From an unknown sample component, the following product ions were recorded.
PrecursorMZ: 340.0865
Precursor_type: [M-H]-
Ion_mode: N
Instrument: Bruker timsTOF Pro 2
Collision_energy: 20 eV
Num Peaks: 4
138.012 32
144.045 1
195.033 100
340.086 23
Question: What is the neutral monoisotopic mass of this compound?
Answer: 341.0931
Question: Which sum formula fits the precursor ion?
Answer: C18H15ClN3O2-
Question: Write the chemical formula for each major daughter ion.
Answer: 195.033 C9H8ClN2O-; 138.012 C7H5ClN-
Question: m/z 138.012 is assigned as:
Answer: C7H5ClN-
Question: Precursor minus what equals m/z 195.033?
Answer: C9H7NO
Question: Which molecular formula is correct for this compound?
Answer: C18H16ClN3O2
Question: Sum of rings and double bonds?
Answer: 12
Question: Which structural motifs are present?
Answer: amide; aniline nitrogen; benzene ring; aryl chloride
Question: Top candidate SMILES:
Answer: c1cc(NCc2cc(-c3ccccc3)no2)cc(Cl)c1C(=O)NC
